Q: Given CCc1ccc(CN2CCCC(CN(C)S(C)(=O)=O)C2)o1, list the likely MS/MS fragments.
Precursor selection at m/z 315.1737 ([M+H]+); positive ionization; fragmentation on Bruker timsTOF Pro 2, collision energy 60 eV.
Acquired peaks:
No.|mass|Height [%]
1|77.0396|3.7
2|79.0553|9.1
3|81.0707|4.7
4|94.0423|24.4
5|109.0655|100.0
